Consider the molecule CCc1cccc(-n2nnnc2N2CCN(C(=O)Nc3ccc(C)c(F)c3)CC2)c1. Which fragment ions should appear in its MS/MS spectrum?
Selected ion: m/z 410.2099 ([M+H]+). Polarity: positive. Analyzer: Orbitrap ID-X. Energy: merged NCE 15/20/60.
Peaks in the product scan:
**MEDIUM (5-30%)** 56.049 [C3H6N+]	68.049 [C4H6N+]	69.057 [C4H7N+]	70.065 [C4H8N+]	83.060 [C4H7N2+]	111.055 [C5H7N2O+]	120.081	122.096	146.071	147.092 [C9H11N2+]	162.103	188.118 [C11H14N3+]	236.120 [C12H15FN3O+]	332.151	382.204	410.210 [C21H25FN7O+]
**TALL (above 30% of base peak)** 85.076 [C4H9N2+]	231.161	257.140	259.167 [C13H19N6+]
